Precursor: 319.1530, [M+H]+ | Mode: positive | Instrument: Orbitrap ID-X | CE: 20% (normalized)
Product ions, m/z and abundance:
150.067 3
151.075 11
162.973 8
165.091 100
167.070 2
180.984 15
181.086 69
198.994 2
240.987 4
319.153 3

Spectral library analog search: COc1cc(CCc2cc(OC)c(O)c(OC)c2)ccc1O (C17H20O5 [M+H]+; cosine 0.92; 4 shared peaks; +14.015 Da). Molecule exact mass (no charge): 318.1467. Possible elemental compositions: C18H22O5 (-3.1 ppm), C10H24ClFN4O4 (-4.0 ppm), C9H24F2N6S2 (-4.6 ppm); 18 CHNOPSFCl formulas within 5 ppm. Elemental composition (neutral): C18H22O5. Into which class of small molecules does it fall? Stilbenes. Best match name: Chrysotoxine. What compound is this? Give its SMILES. COc1ccc(CCc2cc(OC)c(O)c(OC)c2)cc1OC.
